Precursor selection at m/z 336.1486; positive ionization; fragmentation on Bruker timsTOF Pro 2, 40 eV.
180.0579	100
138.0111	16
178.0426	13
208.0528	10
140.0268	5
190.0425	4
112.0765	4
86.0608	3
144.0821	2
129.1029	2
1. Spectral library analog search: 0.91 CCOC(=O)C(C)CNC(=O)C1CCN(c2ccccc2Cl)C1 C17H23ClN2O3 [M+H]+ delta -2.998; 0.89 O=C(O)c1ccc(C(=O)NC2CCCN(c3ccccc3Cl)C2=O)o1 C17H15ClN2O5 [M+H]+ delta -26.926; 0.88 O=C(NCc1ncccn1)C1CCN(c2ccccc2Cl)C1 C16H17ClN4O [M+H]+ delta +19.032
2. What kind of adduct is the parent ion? [M+H]+
3. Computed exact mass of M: 335.1401
4. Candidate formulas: C17H22ClN3O2 (+3.8 ppm), C12H20ClF2N7 (-7.0 ppm), C9H23F2N5O4S (-7.6 ppm); 47 CHNOPSFCl formulas within 10 ppm
5. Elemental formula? C17H22ClN3O2
6. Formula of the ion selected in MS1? C17H23ClN3O2+
7. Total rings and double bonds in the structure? 8
8. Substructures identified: amide; secondary amine; aniline nitrogen; benzene ring; pyrrolidine; aryl chloride
9. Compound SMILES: O=C(C1CCN(c2ccccc2Cl)C1)N1CC(NC2COC2)C1
